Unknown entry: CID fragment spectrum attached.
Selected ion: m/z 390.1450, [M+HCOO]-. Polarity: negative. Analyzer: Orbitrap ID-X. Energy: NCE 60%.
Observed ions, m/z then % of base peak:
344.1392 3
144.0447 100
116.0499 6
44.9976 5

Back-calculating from [M+HCOO]-, 390.1450 - 44.9982 yields a neutral mass of 345.1468 Da.
29 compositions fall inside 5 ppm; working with C21H19N3O2 (-2.7 ppm; RDBE 14).
Which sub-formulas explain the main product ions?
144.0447 C9H6NO-, loss of C13H14N2O3
116.0499 C8H6N-, loss of C14H14N2O4
Substructure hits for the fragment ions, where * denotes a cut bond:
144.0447 *c1cc(=O)[nH]c2ccccc12
116.0499 *c1cn(*)c2ccccc12
Everything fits Cn1cc(CCNC(=O)c2cc(=O)[nH]c3ccccc23)c2ccccc21, a C21H19N3O2 molecule.
